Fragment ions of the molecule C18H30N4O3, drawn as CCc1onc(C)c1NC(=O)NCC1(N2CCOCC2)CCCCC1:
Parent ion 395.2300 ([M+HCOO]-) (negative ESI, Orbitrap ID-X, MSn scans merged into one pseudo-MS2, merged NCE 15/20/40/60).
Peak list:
41.9983 / 21 | 44.9977 / 46 | 279.1587 / 7 | 308.1979 / 23 | 349.2244 / 100 | 395.2305 / 10
